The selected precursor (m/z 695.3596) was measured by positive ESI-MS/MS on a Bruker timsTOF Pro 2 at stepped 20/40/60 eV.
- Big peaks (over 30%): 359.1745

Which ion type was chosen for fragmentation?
[2M+Na]+
Neutral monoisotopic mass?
336.1849
Chemical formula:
C18H25FN2O3
